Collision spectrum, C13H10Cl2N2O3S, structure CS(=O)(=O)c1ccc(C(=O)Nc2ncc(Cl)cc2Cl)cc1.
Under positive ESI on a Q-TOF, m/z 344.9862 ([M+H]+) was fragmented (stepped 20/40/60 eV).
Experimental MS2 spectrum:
TALL (above 30% of base peak): 121.029,183.012,326.976,344.987
MEDIUM (5-30%): 93.034,109.979,145.956
SHORT (below 5%): 92.026
Ion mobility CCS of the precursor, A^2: 178.4
